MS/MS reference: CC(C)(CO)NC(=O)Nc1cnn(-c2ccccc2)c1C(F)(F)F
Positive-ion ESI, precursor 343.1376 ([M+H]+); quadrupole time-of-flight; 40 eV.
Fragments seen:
#1 168.056|13
#2 179.042|11
#3 188.062|7
#4 211.062|49
#5 214.042|40
#6 231.068|40
#7 234.048|100
#8 251.074|7
#9 254.054|7
